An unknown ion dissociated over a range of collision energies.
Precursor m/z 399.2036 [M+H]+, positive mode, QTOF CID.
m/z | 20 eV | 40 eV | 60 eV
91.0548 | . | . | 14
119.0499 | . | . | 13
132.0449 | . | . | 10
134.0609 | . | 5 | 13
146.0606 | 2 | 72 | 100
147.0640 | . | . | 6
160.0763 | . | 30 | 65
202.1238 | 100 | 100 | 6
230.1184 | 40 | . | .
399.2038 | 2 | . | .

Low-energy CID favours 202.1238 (C13H16NO+), whereas high-energy CID favours 146.0606 (C9H8NO+).
FRAGMENTS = 230.1184 C14H16NO2+, 202.1238 C13H16NO+, 160.0763 C10H10NO+, 146.0606 C9H8NO+, 134.0609 C8H8NO+, 119.0499 C8H7O+, 91.0548 C7H7+
FORMULA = C21H26N4O4
SMILES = c12ccccc1C(=O)N(C(CC(C)C)C(=O)N1CCCC3(C1)NC(=O)NC3=O)C2
